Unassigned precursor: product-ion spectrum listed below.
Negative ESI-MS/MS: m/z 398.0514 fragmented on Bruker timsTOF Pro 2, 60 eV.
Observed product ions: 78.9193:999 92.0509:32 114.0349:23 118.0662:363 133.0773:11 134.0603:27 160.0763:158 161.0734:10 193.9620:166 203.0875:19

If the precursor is [M-H]-, then M = 398.0514 + 1.0073 = 399.0587 Da.
Allowing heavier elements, C19H18BrN3O2 fits at +1.1 ppm (RDBE 12).
Fragment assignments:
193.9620 C8H5BrN-, loss of C11H12N2O2
160.0763 C10H10NO-, loss of C9H7BrN2O
118.0662 C8H8N-, loss of C11H9BrN2O2
92.0509 C6H6N-, loss of C13H11BrN2O2
78.9193 Br-, loss of C19H17N3O2; bromide
Result: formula C19H18BrN3O2, SMILES CC(=O)Nc1cccc(C(C)NC(=O)c2cc3cc(Br)ccc3[nH]2)c1
Other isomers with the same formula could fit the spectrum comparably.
